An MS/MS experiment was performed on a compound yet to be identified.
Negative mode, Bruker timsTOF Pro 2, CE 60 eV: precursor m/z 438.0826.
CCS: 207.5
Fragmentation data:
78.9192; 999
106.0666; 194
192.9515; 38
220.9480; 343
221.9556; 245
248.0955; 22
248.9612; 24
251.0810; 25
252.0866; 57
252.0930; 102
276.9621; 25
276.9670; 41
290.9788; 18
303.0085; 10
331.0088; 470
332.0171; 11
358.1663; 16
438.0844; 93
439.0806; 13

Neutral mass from [M-H]-: 438.0826 + 1.0073 = 439.0899 Da.
Allowing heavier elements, C22H22BrN3O2 fits at +0.8 ppm (RDBE 13).
Peak-by-peak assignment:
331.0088 C15H12BrN2O2-, loss of C7H9N
221.9556 C9H5BrNO-, loss of C13H16N2O
220.9480 C9H4BrNO-, loss of C13H17N2O
192.9515 C8H4BrN-, loss of C14H17N2O2
106.0666 C7H8N-, loss of C15H13BrN2O2
78.9192 Br-, loss of C22H21N3O2; bromide
The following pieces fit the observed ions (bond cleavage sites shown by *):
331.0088 *C1CCN(C(=O)c2cc(=O)c3cc(Br)ccc3[nH]2)CC1
221.9556 *c1cc(=O)c2cc(Br)ccc2[nH]1
220.9480 *c1cc(=O)c2cc(Br)ccc2[nH]1
106.0666 *Nc1cccc(C)c1
In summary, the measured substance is Cc1cccc(NC2CCN(C(=O)c3cc(=O)c4cc(Br)ccc4[nH]3)CC2)c1, of composition C22H22BrN3O2.
